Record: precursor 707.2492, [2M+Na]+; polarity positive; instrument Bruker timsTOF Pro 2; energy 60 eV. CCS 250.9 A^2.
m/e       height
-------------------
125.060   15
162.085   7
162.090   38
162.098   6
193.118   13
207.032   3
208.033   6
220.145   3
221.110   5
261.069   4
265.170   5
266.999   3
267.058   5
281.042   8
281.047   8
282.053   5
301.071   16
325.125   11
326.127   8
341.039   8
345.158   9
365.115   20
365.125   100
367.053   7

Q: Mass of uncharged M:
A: 342.1304
Q: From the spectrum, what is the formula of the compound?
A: C15H17F3N4O2
Q: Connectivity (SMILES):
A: Cc1cc(C)cc(-n2ncc(C(=O)N(CCO)CC(F)(F)F)n2)c1
